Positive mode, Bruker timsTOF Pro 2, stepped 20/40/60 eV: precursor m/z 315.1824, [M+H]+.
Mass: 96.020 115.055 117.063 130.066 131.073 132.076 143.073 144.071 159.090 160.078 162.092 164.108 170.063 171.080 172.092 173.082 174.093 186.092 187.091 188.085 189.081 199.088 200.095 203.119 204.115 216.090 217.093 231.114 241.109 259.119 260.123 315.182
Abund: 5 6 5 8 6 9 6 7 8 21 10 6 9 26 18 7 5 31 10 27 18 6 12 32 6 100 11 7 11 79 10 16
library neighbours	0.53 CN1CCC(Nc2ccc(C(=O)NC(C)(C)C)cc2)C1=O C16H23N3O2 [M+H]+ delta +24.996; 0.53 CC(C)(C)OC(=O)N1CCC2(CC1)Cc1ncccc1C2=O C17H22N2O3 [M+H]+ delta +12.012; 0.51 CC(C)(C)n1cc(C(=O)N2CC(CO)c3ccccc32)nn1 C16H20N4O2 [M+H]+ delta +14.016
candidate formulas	C17H22N4O2 (+2.7 ppm), C11H24F2N4O4 (-4.6 ppm), C12H22F4N4O (+6.8 ppm), C16H26O6 (+7.0 ppm), C14H28F2O3S (+7.6 ppm); 27 CHNOPSFCl formulas within 10 ppm
formula	C17H22N4O2
neutral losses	C4H8 (butene) to 259.119
smiles	COc1ccc2c(c1NC(=O)c1cn(C(C)(C)C)nn1)CCC2
